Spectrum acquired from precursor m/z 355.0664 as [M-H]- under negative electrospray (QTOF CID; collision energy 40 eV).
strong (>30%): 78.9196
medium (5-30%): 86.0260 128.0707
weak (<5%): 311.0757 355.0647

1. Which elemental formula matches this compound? C15H21BrN2O3
2. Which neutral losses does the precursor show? CO2 (carbon dioxide) to 311.0757
3. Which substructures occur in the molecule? carboxylic acid; amide; tertiary amine; benzene ring; aryl bromide
4. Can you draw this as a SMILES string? C(C(=O)NC(C)c1ccc(Br)cc1)N(CC(=O)O)C(C)C
5. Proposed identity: 2-[({[1-(4-bromophenyl)ethyl]carbamoyl}methyl)(propan-2-yl)amino]acetic acid
